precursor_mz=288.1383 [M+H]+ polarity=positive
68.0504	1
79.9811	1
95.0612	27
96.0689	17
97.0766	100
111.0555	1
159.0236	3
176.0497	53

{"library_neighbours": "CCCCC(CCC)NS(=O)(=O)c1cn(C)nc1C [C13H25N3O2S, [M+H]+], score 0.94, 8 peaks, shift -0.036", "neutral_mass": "287.1304", "candidate_formulas": "C12H19ClFN5 (-1.0 ppm), C12H21N3O3S (+2.3 ppm), C10H18FN7S (-6.3 ppm), C12H24ClF2NS (+8.4 ppm); 25 CHNOPSFCl formulas within 10 ppm", "formula": "C12H21N3O3S", "fragments": "176.0497 C5H10N3O2S+, 97.0766 C5H9N2+, 96.0689 C5H8N2+, 95.0612 C5H7N2+", "rdbe": "4", "smiles": "CCC1(NS(=O)(=O)c2c(C)cnn2C)CCOCC1", "name": "N-(4-ethyloxan-4-yl)-1,4-dimethyl-1H-pyrazole-5-sulfonamide", "instrument": "Bruker timsTOF Pro 2", "collision_energy": "40 eV", "ccs": "163.8"}
